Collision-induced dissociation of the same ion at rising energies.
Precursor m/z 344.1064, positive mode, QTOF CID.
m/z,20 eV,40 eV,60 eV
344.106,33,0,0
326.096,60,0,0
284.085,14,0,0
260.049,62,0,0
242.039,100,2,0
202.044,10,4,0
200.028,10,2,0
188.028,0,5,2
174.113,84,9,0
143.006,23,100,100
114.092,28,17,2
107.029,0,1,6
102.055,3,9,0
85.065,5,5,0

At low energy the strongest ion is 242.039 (C11H10ClFNO2+), but at high energy 143.006 (C7H5ClF+) outgrows it.
Adduct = [M+H]+
Fragments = 326.096 C16H18ClFNO3+, 284.085 C14H16ClFNO2+, 260.049 C11H12ClFNO3+, 242.039 C11H10ClFNO2+, 174.113 C8H16NO3+, 143.006 C7H5ClF+, 114.092 C6H12NO+
Formula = C16H19ClFNO4
Smiles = O=C(O)CCN(C(=O)Cc1c(F)cccc1Cl)C1CCOCC1
